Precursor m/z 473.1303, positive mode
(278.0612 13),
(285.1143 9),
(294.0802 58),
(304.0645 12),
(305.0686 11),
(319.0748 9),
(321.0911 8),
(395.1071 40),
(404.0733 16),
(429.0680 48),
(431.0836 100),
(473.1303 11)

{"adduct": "[M+H]+", "formula": "C27H22Cl2N4", "fragments": "431.0836 C24H17Cl2N4+; 429.0680 C24H15Cl2N4+; 319.0748 C18H12ClN4+; 304.0645 C18H11ClN3+; 285.1143 C18H13N4+", "smiles": "CC(C)N=c1cc2n(-c3ccc(Cl)cc3)c3ccccc3nc-2cc1Nc1ccc(Cl)cc1", "name": "clofazimine", "instrument": "Orbitrap ID-X", "collision_energy": "NCE 60"}
